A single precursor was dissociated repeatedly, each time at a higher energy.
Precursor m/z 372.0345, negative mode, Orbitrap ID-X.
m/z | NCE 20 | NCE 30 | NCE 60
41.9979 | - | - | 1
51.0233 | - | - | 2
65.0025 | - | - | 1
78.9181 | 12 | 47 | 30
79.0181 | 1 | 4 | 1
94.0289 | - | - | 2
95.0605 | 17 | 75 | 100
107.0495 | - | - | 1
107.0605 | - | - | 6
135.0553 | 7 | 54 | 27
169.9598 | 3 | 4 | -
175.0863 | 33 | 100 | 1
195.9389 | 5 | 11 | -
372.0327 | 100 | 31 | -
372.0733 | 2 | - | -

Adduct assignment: [M-H]-
Formula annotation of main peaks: 195.9389 C7H3BrNO-, 175.0863 C10H11N2O-, 78.9181 Br-
Proposed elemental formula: C17H16BrN3O2
Resolved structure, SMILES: Cc1cc(C)n(Cc2ccc(C(=O)Nc3cccc(Br)c3)o2)n1
